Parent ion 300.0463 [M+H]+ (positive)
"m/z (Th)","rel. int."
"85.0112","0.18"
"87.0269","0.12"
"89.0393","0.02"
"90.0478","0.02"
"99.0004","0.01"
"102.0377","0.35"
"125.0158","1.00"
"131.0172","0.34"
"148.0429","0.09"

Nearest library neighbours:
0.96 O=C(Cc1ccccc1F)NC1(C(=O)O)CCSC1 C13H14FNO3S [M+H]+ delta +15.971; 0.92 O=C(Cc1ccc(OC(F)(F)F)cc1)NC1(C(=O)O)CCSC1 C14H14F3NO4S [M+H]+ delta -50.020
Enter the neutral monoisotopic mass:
299.0383
So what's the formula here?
C13H14ClNO3S
State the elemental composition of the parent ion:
C13H15ClNO3S+
Major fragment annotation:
131.0172 C5H7O2S+, 125.0158 C7H6Cl+, 102.0377 C4H8NS+
Deduced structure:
O=C(Cc1cccc(Cl)c1)NC1(C(=O)O)CCSC1
MS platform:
Bruker timsTOF Pro 2
Collision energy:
40 eV
CCS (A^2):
161.7
